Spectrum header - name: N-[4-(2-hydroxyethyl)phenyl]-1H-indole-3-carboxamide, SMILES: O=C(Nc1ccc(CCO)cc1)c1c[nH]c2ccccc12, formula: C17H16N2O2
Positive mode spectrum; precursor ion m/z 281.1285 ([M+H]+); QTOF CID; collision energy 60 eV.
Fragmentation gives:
116.050:100[C8H6N+] 144.045:76[C9H6NO+] 89.039:44[C7H5+] 120.081:14[C8H10N+] 103.055:14[C8H7+] 77.039:10[C6H5+] 91.055:8[C7H7+]
